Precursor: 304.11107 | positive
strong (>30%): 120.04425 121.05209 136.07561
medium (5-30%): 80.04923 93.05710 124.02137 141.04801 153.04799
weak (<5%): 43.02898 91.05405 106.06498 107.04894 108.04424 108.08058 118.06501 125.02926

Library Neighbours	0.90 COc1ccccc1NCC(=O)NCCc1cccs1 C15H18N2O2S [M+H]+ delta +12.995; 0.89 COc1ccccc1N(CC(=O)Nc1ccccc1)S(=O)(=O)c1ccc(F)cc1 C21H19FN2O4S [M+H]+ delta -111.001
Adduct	[M+H]+
Candidate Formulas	C15H17N3O2S (-1.2 ppm), C10H20F2NO5P (-3.0 ppm), C16H18NO3P (+4.5 ppm); 23 CHNOPSFCl formulas within 5 ppm
Formula	C15H17N3O2S
Fragments	136.07561 C8H10NO+; 121.05209 C7H7NO+; 120.04425 C7H6NO+
Smiles	COc1ccccc1NCC(=O)NN=Cc1sccc1C
Instrument	Orbitrap ID-X
Collision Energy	60% (normalized)
